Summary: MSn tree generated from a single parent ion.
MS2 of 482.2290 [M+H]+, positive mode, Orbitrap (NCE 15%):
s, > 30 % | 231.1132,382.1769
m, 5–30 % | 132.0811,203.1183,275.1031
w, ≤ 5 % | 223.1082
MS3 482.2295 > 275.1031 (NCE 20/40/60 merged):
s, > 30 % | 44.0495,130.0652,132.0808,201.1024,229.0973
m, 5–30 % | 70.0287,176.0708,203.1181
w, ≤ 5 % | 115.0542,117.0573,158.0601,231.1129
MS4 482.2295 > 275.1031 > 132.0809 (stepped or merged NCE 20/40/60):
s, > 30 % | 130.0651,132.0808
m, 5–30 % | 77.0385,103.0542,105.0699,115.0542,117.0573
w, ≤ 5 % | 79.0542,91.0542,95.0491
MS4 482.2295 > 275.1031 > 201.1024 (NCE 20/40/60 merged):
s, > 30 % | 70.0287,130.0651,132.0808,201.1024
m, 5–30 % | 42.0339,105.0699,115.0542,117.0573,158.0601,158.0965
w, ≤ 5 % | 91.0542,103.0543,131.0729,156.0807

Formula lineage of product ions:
C26H32N3O6+ -(C12H17NO2)-> C14H15N2O4+ -(C5H5NO4)-> C9H10N+
C26H32N3O6+ -(C12H17NO2)-> C14H15N2O4+ -(C2H2O3)-> C12H13N2O+
- Molecular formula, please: C26H31N3O6
- Deduced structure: CC(NC(=O)C1Cc2ccccc2CN1C(=O)OC(C)(C)C)C(=O)Nc1ccc2c(c1)OCCO2
